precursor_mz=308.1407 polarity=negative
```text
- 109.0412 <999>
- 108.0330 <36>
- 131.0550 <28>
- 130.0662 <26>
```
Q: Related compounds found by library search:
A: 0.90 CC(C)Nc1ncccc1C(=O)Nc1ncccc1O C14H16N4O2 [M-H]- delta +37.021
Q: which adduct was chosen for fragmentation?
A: [M-H]-
Q: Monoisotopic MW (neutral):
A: 309.1477
Q: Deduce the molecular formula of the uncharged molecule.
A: C18H19N3O2
Q: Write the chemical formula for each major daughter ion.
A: 109.0412 C5H5N2O-; 108.0330 C5H4N2O-
Q: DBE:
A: 11
Q: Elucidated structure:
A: Cc1ccc(CC(=O)Nc2ncccc2OCCCC#N)cc1
Q: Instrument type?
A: Bruker timsTOF Pro 2
Q: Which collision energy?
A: 40 eV
Q: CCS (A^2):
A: 174.1
